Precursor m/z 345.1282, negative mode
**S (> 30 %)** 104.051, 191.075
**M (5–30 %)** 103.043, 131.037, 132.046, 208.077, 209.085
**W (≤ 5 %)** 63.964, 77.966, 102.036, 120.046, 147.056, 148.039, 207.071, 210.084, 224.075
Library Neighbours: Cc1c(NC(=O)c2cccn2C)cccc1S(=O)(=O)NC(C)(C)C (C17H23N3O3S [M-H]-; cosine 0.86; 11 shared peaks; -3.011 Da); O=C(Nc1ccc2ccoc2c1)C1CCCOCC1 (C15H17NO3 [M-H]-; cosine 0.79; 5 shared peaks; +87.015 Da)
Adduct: [M-H]-
Formula: C18H22N2O3S
Fragments: 209.085 C14H11NO-, 208.077 C14H10NO-, 132.046 C8H6NO-, 104.051 C7H6N-, 103.043 C7H5N-
Smiles: Cc1c(NC(=O)c2ccccc2)cccc1S(=O)(=O)NC(C)(C)C
Instrument: Bruker timsTOF Pro 2
Collision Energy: 60 eV
Ccs: 183.3
